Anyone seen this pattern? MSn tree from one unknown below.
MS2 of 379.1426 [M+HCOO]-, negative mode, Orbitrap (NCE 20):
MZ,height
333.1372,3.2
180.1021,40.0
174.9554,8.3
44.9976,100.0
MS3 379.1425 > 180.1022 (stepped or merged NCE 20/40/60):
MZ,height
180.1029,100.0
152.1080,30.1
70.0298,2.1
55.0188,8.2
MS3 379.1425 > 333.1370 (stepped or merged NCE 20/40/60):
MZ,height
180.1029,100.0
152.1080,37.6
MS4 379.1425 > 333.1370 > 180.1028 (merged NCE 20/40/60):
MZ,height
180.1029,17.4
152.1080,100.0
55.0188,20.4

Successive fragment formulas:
C19H24ClN2O4- -(C9H10ClNO2)-> C10H14NO2-
C19H24ClN2O4- -(CH2O2)-> C18H22ClN2O2- -(C8H8ClN)-> C10H14NO2-
1. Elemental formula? C18H23ClN2O2
2. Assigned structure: Cc1ccc(N2CC(C(=O)NC3CCCCC3)CC2=O)cc1Cl
